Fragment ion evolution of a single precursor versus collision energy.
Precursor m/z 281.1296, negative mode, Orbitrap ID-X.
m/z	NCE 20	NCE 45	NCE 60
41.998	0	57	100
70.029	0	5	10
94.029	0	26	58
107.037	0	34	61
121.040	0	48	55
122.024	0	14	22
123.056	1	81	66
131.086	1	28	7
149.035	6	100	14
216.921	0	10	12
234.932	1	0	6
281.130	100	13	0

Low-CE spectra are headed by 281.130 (C17H17N2O2-); high-CE spectra are headed by 41.998 (CNO-).
What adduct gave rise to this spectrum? [M-H]-. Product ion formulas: 149.035 C7H5N2O2-, 131.086 C10H11-, 123.056 C6H7N2O-, 121.040 C6H5N2O-, 107.037 C6H5NO-, 94.029 C5H4NO-, 41.998 CNO-. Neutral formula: C17H18N2O2. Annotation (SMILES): CC1(c2ccccc2)CC1C(=O)NCc1cncc(O)c1.
